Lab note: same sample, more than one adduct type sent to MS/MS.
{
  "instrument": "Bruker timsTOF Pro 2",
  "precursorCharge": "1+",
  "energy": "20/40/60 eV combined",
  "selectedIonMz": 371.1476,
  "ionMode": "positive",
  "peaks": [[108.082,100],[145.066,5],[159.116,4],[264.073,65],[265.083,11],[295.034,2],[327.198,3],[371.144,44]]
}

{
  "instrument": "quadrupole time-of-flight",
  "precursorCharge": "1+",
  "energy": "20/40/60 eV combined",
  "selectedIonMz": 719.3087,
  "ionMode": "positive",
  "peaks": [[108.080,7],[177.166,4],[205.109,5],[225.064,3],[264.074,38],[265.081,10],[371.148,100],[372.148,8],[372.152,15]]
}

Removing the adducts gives 348.1584 from 371.1476 as [M+Na]+; 348.1597 from 719.3087 as [2M+Na]+.
Formula	C20H20N4O2
Fragments	from the [2M+Na]+ precursor, 371.148 C20H20N4NaO2+, 264.074 C13H11N3NaO2+, 108.080 C7H10N+
Smiles	Cc1ccc(CNC(=O)c2cccc(NC(=O)c3cccnc3)c2)n1C
Name	N-(3-{[(1,5-dimethyl-1H-pyrrol-2-yl)methyl]carbamoyl}phenyl)pyridine-3-carboxamide
